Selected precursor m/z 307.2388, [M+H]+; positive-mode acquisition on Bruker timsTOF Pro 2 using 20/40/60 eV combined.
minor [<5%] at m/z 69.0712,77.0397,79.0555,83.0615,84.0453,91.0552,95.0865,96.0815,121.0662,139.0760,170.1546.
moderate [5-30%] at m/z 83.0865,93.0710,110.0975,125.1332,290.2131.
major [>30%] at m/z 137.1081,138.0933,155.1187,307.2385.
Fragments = 155.1187 C8H15N2O+; 138.0933 C8H12NO+; 137.1081 C8H13N2+
Formula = C18H30N2O2
Rdbe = 5
Groups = amide, lactam
Smiles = CC1CC(C(=O)NC2CCC(=O)NC2C2CC2)CC(C)(C)C1
